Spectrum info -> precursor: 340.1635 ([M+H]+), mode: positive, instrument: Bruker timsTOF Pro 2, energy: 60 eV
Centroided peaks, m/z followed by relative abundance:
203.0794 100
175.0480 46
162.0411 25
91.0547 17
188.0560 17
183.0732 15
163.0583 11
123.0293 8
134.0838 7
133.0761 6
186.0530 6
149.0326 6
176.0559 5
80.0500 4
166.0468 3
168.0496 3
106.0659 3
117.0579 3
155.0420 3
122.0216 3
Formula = C17H20F3N3O
Smiles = COc1ccccc1CNCc1c(C(F)(F)F)nc2n1CCCC2
